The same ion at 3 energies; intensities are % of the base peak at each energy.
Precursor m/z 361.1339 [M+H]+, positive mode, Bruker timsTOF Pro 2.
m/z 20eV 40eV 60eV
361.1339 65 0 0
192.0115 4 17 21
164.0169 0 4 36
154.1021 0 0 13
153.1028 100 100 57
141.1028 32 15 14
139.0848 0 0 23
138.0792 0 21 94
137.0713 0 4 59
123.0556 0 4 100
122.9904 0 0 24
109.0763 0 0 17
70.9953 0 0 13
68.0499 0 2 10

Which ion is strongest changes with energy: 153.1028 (C8H13N2O+) at the low end, 123.0556 (C6H7N2O+) at the high end.
Annotate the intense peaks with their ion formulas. 192.0115 C9H6NO2S+, 164.0169 C8H6NOS+, 153.1028 C8H13N2O+, 141.1028 C7H13N2O+, 138.0792 C7H10N2O+, 137.0713 C7H9N2O+, 123.0556 C6H7N2O+, 109.0763 C6H9N2+
Anyone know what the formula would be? C17H20N4O3S
In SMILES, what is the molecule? CCc1nn(C)c(OC)c1CNC(=O)c1nc(-c2ccco2)sc1C
